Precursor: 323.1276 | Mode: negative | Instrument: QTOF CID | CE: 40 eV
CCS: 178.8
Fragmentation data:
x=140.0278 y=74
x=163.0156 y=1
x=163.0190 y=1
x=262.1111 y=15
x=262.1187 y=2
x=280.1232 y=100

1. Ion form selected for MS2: [M-H]-
2. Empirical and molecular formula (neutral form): C15H21ClN4O2
3. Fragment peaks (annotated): 280.1232 C14H19ClN3O-; 262.1111 C14H17ClN3-; 140.0278 C7H7ClN-
4. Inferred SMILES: Cc1cc(Cl)ccc1NC(=O)CN1CCCN(C(N)=O)CC1
